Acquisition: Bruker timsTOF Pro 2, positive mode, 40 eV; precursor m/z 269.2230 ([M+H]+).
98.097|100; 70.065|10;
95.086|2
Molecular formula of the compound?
C15H28N2O2
Q: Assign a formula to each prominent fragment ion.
98.097 C6H12N+, 70.065 C4H8N+
Give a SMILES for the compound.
COC1(C)CC(NC(=O)C2(N(C)C)CCC2)C1(C)C
